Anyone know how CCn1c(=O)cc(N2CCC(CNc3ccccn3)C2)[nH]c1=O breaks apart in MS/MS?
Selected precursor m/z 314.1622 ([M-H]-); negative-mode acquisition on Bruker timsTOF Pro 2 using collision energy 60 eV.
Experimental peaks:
93.0460(1.000)
166.0598(0.240)
64.0066(0.191)
65.9993(0.137)
154.0607(0.081)
107.0250(0.080)
83.0249(0.077)
107.0614(0.074)
286.1345(0.061)
121.0395(0.054)
176.1182(0.054)
65.0148(0.039)
